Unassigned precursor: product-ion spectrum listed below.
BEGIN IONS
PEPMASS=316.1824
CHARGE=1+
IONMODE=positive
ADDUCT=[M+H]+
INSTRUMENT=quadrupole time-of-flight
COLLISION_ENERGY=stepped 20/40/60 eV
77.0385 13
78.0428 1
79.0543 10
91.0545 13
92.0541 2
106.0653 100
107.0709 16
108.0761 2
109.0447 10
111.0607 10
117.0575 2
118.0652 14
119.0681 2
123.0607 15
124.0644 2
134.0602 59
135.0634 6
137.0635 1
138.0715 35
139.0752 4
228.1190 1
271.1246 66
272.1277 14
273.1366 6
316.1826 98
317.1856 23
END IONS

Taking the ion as [M+H]+, the neutral mass is 316.1824 - 1.0073 = 315.1751 Da.
23 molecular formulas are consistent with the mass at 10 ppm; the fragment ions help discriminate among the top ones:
C18H22FN3O +1.4 ppm, 82%
C15H23F2N3O2 -2.3 ppm, 68%
C16H27FNO2P -3.9 ppm, 67%
C13H25N5O2S +7.1 ppm, 59%
C15H26FN3OS -9.3 ppm, 66%
Formula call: C18H22FN3O | +1.4 ppm | RDBE 9
With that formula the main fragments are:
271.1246 C16H16FN2O+, loss of dimethylamine or ethylamine (C2H7N)
138.0715 C8H9FN+, loss of C10H14N2O
134.0602 C8H8NO+, loss of C10H15FN2
123.0607 C8H8F+, loss of C10H15N3O
106.0653 C7H8N+, loss of C11H15FN2O
Substructure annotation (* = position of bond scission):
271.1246 *Cc1ccc(CNC(=O)Cc2ccc(C)nc2)cc1F
134.0602 *C(=O)Cc1ccc(C)nc1
123.0607 *Cc1ccc(C*)c(F)c1
106.0653 *Cc1ccc(C)nc1
Confirmed: C(NC(=O)Cc1ccc(C)nc1)c1ccc(CN(C)C)c(F)c1 (C18H22FN3O).
